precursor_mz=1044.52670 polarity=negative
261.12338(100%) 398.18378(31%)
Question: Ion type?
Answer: [M-H]-
Question: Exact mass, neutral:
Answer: 1045.5345
Question: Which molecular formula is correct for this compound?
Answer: C50H71N13O12
Question: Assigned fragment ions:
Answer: 398.18378 C20H24N5O4-; 261.12338 C14H17N2O3-
Question: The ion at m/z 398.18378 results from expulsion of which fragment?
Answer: C30H46N8O8
Question: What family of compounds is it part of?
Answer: Carboxylic acids and derivatives / Amino acids, peptides, and analogues
Question: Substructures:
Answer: carboxylic acid; amide; phenol; primary amine; guanidine; benzene ring; pyrrolidine
Question: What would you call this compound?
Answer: Angiotensin ii
Question: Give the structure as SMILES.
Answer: CCC(C)C(NC(=O)C(Cc1ccc(O)cc1)NC(=O)C(NC(=O)C(CCCN=C(N)N)NC(=O)C(N)CC(=O)O)C(C)C)C(=O)NC(Cc1cnc[nH]1)C(=O)N1CCCC1C(=O)NC(Cc1ccccc1)C(=O)O
Question: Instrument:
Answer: Orbitrap ID-X
Question: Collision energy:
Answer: NCE 30
